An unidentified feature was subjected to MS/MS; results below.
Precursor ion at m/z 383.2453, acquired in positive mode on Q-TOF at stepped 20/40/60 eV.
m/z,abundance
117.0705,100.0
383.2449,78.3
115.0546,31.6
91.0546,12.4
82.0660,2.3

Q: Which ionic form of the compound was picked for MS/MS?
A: [M+H]+
Q: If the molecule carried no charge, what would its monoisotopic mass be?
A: 382.2369
Q: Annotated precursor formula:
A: C22H31N4O2+
Q: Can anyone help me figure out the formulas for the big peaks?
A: 117.0705 C9H9+, 115.0546 C9H7+, 91.0546 C7H7+
Q: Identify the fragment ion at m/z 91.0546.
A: C7H7+
Q: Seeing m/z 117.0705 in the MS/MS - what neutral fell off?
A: C13H22N4O2
Q: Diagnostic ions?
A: 91.0546 = benzyl/tropylium
Q: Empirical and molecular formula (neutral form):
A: C22H30N4O2
Q: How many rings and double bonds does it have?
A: 10
Q: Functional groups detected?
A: amide, tertiary amine, urea, benzene ring, piperidine
Q: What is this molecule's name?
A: 5-acetyl-1-[1-(3-phenylprop-2-en-1-yl)piperidin-4-yl]-octahydro-1H-imidazo[4,5-c]pyridin-2-one
Q: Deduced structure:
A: CC(=O)N1CCC2C(C1)NC(=O)N2C1CCN(CC=Cc2ccccc2)CC1
